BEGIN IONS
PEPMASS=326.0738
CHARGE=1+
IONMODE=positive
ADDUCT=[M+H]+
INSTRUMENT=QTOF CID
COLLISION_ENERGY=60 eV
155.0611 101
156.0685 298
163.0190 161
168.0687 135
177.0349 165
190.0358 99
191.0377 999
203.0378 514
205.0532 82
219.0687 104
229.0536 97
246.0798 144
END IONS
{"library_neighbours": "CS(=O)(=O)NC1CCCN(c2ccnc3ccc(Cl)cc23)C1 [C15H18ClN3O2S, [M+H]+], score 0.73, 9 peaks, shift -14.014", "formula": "C14H16ClN3O2S", "groups": "sulfonamide; benzene ring; pyridine; pyrrolidine; aryl chloride", "smiles": "CS(=O)(=O)NC1CCN(c2ccnc3ccc(Cl)cc23)C1"}
